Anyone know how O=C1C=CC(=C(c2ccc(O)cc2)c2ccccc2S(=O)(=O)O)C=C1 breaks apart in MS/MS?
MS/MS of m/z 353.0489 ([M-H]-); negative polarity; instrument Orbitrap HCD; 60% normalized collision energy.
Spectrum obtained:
Abundant: 79.9569 [O3S-] 93.0342 [C6H5O-] 195.0447 [C13H7O2-]
Less abundant: 80.9647 [HO3S-]
Low abundance: 180.0578 [C13H8O-] 184.0526 230.0732 [C17H10O-] 243.0809 [C18H11O-] 245.0966 [C18H13O-] 271.0760 [C19H11O2-] 272.0838 [C19H12O2-] 273.0918 [C19H13O2-]
